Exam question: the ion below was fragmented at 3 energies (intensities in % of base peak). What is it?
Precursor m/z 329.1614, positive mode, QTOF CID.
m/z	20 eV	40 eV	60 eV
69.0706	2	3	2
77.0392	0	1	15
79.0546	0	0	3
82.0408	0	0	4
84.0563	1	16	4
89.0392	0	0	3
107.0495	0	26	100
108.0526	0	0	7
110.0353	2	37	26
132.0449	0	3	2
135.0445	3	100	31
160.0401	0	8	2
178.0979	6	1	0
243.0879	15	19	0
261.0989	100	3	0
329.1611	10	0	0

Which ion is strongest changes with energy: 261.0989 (C12H13N4O3+) at the low end, 107.0495 (C7H7O+) at the high end.
Adduct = [M+H]+
Formula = C17H20N4O3
Name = 4-[({[1-(1-cyclopropylethyl)-1H-pyrazol-4-yl]carbamoyl}amino)methyl]benzoic acid
Smiles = CC(C1CC1)n1cc(NC(=O)NCc2ccc(C(=O)O)cc2)cn1
